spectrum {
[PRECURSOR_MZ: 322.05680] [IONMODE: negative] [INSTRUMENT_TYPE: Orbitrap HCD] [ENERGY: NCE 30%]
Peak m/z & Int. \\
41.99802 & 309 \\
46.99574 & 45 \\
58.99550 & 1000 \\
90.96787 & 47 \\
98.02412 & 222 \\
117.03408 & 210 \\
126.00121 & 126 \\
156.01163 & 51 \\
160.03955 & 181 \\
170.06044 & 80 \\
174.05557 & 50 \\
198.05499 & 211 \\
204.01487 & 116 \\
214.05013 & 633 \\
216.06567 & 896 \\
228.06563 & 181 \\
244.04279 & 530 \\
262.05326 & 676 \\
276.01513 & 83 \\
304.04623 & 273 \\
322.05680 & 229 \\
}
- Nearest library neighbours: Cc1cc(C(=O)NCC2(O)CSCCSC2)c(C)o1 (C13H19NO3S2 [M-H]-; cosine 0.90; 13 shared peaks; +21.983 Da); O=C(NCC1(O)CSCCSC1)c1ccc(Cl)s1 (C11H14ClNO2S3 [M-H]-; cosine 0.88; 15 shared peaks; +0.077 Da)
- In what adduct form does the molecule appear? [M-H]-
- Formula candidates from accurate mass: C7H14Cl2F3N7 (+0.3 ppm), C15H17NO3S2 (-2.8 ppm), C9H13F4NO7 (+3.9 ppm), C15H9N5O4 (-4.3 ppm), C18H11ClFN3 (+4.7 ppm); 35 CHNOPSFCl formulas within 5 ppm
- what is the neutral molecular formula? C15H17NO3S2
- What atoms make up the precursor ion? C15H16NO3S2-
- Annotate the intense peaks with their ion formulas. 304.04623 C15H14NO2S2-, 262.05326 C13H12NO3S-, 244.04279 C13H10NO2S-, 216.06567 C12H10NO3-, 214.05013 C12H8NO3-, 98.02412 C4H4NO2-, 58.99550 C2H3S-, 41.99802 CNO-
- Can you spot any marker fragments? 41.99802 = cyanate
- Structure, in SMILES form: O=C(NCC1(O)CSCCSC1)c1cc2ccccc2o1
